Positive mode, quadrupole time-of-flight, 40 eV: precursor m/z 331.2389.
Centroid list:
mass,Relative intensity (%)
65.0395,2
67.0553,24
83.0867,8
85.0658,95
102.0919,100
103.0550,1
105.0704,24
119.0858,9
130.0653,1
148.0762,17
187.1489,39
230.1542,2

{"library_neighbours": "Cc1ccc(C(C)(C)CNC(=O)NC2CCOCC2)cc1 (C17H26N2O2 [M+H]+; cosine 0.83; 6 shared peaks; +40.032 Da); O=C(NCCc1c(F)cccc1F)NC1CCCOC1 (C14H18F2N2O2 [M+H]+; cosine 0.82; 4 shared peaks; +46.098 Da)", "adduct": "[M+H]+", "formula": "C20H30N2O2", "precursor_ion": "C20H31N2O2+", "smiles": "O=C(NCCc1ccc(C2CCCCC2)cc1)NC1CCOCC1", "name": "3-[2-(4-cyclohexylphenyl)ethyl]-1-(oxan-4-yl)urea"}
